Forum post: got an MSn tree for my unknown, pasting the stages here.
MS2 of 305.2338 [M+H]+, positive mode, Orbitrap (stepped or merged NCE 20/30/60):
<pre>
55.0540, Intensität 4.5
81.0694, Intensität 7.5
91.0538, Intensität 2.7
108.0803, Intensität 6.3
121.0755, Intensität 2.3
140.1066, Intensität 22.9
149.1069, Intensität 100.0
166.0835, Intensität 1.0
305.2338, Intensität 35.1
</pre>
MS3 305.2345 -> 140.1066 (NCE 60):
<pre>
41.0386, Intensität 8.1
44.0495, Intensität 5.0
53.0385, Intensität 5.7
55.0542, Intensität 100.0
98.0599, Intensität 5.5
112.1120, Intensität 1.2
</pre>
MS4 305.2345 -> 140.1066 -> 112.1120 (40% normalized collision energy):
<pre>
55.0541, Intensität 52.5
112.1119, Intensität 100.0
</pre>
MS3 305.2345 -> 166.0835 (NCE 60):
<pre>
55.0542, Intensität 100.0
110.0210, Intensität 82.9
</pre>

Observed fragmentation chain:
C17H29N4O+ -(C9H15N3)-> C8H14NO+ -(CO)-> C7H14N+
Determine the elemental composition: C17H28N4O
Identify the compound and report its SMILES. C1C(C(=O)NCc2nc(C)n3c2CCCC3)CCN(C)C1C
